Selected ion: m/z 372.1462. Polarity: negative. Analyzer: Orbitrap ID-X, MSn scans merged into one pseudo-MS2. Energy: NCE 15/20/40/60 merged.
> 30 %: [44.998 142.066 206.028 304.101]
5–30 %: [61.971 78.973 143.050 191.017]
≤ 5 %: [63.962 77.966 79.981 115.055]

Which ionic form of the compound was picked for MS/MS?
[M+HCOO]-
Molecular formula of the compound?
C19H21NO4
Name:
ethyl 1-(2-hydroxyethyl)-5-methoxy-2-methylbenzo[g]indole-3-carboxylate
SMILES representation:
CCOC(=O)c1c(C)n(CCO)c2c1cc(OC)c1ccccc12
